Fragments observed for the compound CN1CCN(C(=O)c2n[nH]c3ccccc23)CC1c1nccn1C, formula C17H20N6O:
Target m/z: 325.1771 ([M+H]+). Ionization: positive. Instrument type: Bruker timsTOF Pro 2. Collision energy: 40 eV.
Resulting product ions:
large [over 30%]:
83.0604 [C4H7N2+]	98.0842 [C5H10N2+]	145.0403 [C8H5N2O+]	243.1246 [C13H15N4O+]
medium [5 to 30%]:
97.0764 [C5H9N2+]
small [up to 5%]:
131.0608 [C8H7N2+]	200.0823 [C11H10N3O+]
Collision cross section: 175.2
